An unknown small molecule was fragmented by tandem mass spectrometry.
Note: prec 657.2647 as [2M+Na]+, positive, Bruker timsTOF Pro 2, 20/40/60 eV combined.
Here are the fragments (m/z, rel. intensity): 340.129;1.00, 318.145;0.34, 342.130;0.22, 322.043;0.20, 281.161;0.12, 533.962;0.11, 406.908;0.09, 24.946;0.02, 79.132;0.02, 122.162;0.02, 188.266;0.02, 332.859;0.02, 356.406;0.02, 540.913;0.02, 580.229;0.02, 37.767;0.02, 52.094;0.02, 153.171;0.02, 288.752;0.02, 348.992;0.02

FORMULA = C16H19N3O4
NAME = (2S,3S)-2-{[5-(2-hydroxyphenyl)-1H-pyrazol-3-yl]formamido}-3-methylpentanoic acid
SMILES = CCC(C)C(NC(=O)c1cc(-c2ccccc2O)[nH]n1)C(=O)O
